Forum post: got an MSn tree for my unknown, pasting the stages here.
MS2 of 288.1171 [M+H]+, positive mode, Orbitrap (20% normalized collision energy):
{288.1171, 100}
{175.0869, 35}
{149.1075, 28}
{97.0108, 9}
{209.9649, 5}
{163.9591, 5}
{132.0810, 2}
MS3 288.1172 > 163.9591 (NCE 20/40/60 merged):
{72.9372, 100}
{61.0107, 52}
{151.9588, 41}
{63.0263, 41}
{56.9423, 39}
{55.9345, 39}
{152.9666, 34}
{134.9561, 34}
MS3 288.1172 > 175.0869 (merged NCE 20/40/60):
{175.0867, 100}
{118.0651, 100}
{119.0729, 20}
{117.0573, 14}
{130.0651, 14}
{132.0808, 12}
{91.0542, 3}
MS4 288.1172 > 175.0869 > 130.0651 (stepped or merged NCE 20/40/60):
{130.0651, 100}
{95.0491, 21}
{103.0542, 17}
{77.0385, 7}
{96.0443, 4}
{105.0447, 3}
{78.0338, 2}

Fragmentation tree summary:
C15H18N3OS+ -(C5H7NS)-> C10H11N2O+ -(CH3NO)-> C9H8N+
{"formula": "C15H17N3OS", "smiles": "O=C(NCc1ccsc1)N1CCCC1c1cccnc1"}
